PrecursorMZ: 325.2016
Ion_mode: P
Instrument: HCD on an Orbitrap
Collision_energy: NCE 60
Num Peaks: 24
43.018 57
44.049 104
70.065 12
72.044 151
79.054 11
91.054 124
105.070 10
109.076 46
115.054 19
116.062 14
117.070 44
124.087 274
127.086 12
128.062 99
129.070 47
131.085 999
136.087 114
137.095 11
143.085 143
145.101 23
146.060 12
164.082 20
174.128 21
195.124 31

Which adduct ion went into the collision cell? [M+H]+. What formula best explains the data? C19H24N4O. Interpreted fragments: 131.085 C10H11+; 124.087 C6H10N3+; 72.044 C3H6NO+. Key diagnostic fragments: 91.054 = benzyl/tropylium. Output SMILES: CN(C(=O)Cn1nnc2c1CCCC2)C1CCCc2ccccc21.
